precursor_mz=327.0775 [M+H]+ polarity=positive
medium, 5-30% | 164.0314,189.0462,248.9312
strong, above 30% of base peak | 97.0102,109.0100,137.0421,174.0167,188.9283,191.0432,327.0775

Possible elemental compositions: C14H16Cl2N4O (+0.3 ppm), C15H13F3N2OS (+0.5 ppm), C17H17ClF2S (-1.6 ppm), C18H15O4P (-1.8 ppm), C14H24Cl2S2 (+1.8 ppm); 44 CHNOPSFCl formulas within 5 ppm. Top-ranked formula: C15H13F3N2OS. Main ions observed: 191.0432 C7H6F3N2O+, 174.0167 C7H3F3NO+, 137.0421 C8H9S+, 109.0100 C6H5S+, 97.0102 C5H5S+. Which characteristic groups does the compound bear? amide; pyridine; thiophene; trifluoromethyl. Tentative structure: O=C(NCC1(c2ccsc2)CC1)c1ccc(C(F)(F)F)nc1. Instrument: Orbitrap ID-X. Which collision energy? stepped or merged NCE 20/30/60.
